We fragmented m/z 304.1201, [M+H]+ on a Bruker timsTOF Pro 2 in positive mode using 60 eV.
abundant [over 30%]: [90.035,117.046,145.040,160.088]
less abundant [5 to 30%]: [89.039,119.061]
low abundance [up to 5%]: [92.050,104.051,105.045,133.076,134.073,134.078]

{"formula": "C17H13N5O", "smiles": "O=C(c1n[nH]c2ccccc12)N1CCn2c1nc1ccccc12"}
